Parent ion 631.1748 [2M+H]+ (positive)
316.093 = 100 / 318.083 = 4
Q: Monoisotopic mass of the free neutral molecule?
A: 315.0853
Q: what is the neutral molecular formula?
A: C13H15F2N3O2S
Q: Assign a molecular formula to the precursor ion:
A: C26H31F4N6O4S2+
Q: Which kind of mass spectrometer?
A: Bruker timsTOF Pro 2
Q: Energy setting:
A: 20 eV
